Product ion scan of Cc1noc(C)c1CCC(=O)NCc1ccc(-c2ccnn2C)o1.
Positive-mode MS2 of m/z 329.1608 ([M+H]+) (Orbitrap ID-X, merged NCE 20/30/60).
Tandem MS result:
+++ (>30%):
161.0709; 329.1609
++ (5-30%):
106.0648; 110.0598; 133.0758; 147.0552; 178.0976
+ (<5%):
79.0539; 92.0491; 104.0492; 118.0522; 149.0708
